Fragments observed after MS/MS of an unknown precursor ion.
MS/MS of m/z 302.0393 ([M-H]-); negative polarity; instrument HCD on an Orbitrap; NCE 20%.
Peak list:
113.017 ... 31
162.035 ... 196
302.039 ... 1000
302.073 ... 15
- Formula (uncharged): C14H10FN3O2S
- Molecular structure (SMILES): Cc1cnc(NC(=O)c2c[nH]c3c(F)cccc3c2=O)s1
